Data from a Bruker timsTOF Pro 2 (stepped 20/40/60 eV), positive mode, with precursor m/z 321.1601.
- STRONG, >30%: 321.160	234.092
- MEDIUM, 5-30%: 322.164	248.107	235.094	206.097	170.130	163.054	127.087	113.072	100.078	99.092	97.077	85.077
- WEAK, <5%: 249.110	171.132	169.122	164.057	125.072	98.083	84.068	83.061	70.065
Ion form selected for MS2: [M+H]+. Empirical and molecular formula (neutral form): C12H24N4O4S. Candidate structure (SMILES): N1(CC(=O)NCC)CCN(S(=O)(=O)N2CCOCC2)CC1.
